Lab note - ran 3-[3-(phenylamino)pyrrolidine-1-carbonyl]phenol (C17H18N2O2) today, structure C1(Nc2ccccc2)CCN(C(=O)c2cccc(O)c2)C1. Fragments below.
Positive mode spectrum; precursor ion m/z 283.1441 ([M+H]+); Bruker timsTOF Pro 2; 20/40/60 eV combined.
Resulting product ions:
65.039 7
93.034 39
121.029 100
190.087 5
255.113 3
283.144 27
Collision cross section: 166.5
